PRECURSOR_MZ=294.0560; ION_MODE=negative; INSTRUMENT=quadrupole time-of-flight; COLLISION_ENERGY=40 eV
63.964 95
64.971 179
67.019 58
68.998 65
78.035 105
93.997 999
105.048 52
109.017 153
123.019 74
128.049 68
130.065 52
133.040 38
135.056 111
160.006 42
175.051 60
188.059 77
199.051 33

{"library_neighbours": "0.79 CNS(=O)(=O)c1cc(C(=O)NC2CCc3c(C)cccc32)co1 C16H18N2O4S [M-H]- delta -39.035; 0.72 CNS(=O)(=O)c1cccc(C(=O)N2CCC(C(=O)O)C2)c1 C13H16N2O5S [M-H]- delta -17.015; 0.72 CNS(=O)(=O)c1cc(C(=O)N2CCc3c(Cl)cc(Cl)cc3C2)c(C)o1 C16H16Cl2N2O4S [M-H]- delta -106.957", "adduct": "[M-H]-", "candidate_formulas": "C8H16ClF2NO6 (-0.5 ppm), C11H11FN5O2P (-0.6 ppm), C12H13N3O4S (+2.0 ppm), C9H17N3O4S2 (-9.4 ppm); 50 CHNOPSFCl formulas within 10 ppm", "formula": "C12H13N3O4S", "fragments": "160.006 C5H6NO3S-, 135.056 C7H7N2O-, 109.017 C5H3NO2-, 93.997 CH4NO2S-, 78.035 C5H4N-, 67.019 C4H3O-, 64.971 HO2S-, 63.964 O2S-", "groups": "amide; sulfonamide; pyridine; furan", "smiles": "CNS(=O)(=O)c1cc(C(=O)NCc2cccnc2)co1"}
